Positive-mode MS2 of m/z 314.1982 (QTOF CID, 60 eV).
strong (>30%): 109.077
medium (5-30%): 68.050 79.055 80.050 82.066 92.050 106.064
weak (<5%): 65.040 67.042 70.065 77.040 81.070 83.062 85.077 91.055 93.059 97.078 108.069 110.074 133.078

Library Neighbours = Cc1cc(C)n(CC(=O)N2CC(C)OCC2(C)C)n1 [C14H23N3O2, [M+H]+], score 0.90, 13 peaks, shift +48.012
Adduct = [M+H]+
Formula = C17H23N5O
Fragments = 109.077 C6H9N2+, 82.066 C5H8N+, 80.050 C5H6N+
Rdbe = 9
Smiles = Cc1cc(C)n(CC(=O)N2CCN(Cc3ccncc3)CC2)n1
